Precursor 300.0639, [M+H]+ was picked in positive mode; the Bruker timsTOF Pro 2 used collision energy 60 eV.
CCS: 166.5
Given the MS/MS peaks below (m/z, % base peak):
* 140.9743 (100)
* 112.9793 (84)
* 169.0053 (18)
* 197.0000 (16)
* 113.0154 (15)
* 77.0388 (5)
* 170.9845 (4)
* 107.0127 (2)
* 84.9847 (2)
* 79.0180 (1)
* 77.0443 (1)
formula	C13H14ClNO5
smiles	CC(CNC(=O)c1cc(Cl)c2c(c1)OCCO2)C(=O)O
name	3-[(8-chloro-2,3-dihydro-1,4-benzodioxin-6-yl)formamido]-2-methylpropanoic acid
